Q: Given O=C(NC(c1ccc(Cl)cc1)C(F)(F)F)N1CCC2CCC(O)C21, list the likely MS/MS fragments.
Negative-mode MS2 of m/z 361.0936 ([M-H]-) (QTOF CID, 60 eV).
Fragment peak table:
68.995 88
122.060 30
124.077 89
134.061 37
136.078 63
178.012 30
189.993 63
192.009 29
193.017 52
210.000 87
213.989 98
245.048 100
Collision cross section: 179.6
